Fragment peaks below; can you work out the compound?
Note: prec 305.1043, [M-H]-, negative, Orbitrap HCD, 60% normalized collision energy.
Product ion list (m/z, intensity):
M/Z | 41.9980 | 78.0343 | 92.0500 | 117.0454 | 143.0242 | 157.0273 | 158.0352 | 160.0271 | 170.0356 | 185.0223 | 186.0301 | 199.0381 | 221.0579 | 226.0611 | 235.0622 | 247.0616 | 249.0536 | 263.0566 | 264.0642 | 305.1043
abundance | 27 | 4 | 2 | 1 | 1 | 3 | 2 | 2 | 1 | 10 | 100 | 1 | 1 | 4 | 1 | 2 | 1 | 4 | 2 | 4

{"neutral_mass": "306.1117", "fragments": "263.0566 C14H7N4O2-, 226.0611 C12H8N3O2-, 186.0301 C9H4N3O2-, 185.0223 C9H3N3O2-, 78.0343 C5H4N-, 41.9980 CNO-", "formula": "C17H14N4O2", "groups": "amide; benzene ring; pyridine; pyrimidine", "smiles": "O=C(Nc1ccc2ncn(C3CC3)c(=O)c2c1)c1cccnc1"}
